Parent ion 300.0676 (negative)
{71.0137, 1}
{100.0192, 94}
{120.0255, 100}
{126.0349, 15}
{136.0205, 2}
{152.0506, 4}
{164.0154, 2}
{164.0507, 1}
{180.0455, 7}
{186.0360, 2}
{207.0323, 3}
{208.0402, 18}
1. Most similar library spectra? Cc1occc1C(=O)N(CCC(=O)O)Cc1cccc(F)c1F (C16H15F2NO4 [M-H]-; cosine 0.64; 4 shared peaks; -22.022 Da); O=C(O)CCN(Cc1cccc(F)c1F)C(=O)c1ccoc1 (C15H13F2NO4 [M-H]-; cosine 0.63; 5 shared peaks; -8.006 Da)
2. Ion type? [M-H]-
3. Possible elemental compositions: C16H12FNO4 (-0.5 ppm), C10H20ClNO5S (-0.6 ppm), C10H18Cl2FN3O2 (-3.8 ppm); 26 CHNOPSFCl formulas within 5 ppm
4. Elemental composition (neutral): C16H12FNO4
5. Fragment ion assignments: 208.0402 C13H6NO2-, 120.0255 C7H3FN-, 100.0192 C7H2N-
6. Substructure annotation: carboxylic acid, nitrile, benzene ring, aryl fluoride
7. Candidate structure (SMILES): CC(Oc1ccc(Oc2ccc(C#N)cc2F)cc1)C(=O)O
8. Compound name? Cyhalofop
9. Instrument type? Orbitrap ID-X
10. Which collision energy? NCE 60
